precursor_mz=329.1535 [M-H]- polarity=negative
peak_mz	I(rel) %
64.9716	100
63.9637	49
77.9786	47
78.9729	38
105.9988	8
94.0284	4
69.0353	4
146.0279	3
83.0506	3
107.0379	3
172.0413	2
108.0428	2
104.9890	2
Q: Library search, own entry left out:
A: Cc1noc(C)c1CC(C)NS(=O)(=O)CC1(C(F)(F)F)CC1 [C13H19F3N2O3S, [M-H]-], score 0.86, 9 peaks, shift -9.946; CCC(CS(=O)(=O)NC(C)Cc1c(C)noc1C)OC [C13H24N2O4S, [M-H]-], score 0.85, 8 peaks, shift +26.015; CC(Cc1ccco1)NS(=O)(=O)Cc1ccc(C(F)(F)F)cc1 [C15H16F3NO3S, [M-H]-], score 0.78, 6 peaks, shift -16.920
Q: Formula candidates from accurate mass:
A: C12H24F2N2O6 (+1.6 ppm), C15H26N2O4S (-1.7 ppm), C10H24ClFN6O3 (+7.7 ppm), C12H25ClF2N4O2 (-8.0 ppm), C16H24F2N2OS (+9.2 ppm); 46 CHNOPSFCl formulas within 10 ppm
Q: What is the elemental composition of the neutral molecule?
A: C15H26N2O4S
Q: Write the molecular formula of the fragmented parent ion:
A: C15H25N2O4S-
Q: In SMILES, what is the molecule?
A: CCOC1(CS(=O)(=O)NC(C)Cc2c(C)noc2C)CCC1
Q: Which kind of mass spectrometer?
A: Bruker timsTOF Pro 2
Q: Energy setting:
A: 60 eV
Q: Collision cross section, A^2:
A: 178.1
